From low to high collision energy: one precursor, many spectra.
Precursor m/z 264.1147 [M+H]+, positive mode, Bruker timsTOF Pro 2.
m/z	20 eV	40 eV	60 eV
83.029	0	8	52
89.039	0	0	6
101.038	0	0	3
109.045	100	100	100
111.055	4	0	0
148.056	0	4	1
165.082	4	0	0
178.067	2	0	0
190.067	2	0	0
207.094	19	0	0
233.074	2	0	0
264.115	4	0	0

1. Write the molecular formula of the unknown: C13H14FN3O2
2. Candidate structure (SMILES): Cc1cc(NC(=O)N(C)Cc2ccc(F)cc2)no1
3. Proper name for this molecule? 1-[(4-fluorophenyl)methyl]-1-methyl-3-(5-methyl-1,2-oxazol-3-yl)urea
